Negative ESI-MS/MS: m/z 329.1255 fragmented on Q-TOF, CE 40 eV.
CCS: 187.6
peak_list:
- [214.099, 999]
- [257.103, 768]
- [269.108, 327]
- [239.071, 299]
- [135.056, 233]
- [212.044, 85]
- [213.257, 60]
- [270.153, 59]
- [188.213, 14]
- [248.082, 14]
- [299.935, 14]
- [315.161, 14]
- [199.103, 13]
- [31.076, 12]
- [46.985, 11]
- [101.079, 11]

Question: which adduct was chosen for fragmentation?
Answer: [M-H]-
Question: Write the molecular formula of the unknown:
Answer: C16H18N4O4
Question: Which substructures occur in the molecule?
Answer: carboxylic acid, amide, benzene ring, pyrazole
Question: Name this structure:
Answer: 3-{[4-(1,3-dimethyl-1H-pyrazole-4-amido)phenyl]formamido}propanoic acid
Question: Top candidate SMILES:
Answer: Cc1nn(C)cc1C(=O)Nc1ccc(C(=O)NCCC(=O)O)cc1
